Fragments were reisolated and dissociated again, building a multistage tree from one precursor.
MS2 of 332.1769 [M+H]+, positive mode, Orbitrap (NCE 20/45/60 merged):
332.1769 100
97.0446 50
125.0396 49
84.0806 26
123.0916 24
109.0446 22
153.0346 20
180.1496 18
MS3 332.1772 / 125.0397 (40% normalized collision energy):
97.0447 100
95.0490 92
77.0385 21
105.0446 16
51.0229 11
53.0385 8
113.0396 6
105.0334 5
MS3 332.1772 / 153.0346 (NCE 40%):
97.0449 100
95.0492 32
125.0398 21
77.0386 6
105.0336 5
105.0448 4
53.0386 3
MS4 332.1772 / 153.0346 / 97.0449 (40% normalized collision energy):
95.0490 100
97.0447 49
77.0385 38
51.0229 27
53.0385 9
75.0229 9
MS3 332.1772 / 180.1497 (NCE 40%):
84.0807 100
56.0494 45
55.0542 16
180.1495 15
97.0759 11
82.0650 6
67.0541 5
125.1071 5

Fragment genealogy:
C18H23FN3O2+, minus C11H17N3O gives C7H6FO+
C18H23FN3O2+, minus C10H17N3 gives C8H6FO2+, minus C2O2 gives C6H6F+
C18H23FN3O2+, minus C8H5FO2 gives C10H18N3+
1. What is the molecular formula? C18H22FN3O2
2. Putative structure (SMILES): n1cc(C2CCN(C(C(=O)O)c3ccccc3F)CC2)cn1CC
